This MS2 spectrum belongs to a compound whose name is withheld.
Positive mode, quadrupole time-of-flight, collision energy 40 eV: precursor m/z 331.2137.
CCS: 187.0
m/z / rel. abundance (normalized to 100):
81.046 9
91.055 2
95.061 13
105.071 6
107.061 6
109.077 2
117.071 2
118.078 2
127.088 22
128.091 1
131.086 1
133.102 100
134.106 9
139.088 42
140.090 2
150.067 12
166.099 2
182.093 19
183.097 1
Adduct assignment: [M+H]+. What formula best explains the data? C18H26N4O2. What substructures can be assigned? methoxy, urea, benzene ring, pyrazole. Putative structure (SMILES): COCCn1cc(CNC(=O)NCc2c(C)cc(C)cc2C)cn1.
